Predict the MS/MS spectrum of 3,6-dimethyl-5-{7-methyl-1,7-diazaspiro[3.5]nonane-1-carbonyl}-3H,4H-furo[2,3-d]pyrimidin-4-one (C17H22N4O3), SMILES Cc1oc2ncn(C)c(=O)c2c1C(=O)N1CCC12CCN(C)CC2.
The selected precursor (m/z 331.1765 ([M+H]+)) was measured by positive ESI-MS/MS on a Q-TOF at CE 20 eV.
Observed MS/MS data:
strong (>30%): 124.1127 [C8H14N+] 220.0722 [C10H10N3O3+] 331.1774 [C17H23N4O3+]
medium (5-30%): 191.0457 [C9H7N2O3+] 208.0723 [C9H10N3O3+] 288.1350 [C15H18N3O3+]
weak (<5%): 209.0625
Ion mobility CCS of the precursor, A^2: 176.1
